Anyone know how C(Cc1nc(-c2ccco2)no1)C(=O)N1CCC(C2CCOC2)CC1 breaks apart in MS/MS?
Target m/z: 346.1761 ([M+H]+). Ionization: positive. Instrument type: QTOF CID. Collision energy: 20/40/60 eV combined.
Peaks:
93.071		4
100.040		3
109.102		2
121.102		2
154.123		3
156.139		7
210.150		12
238.145		100
346.178		18
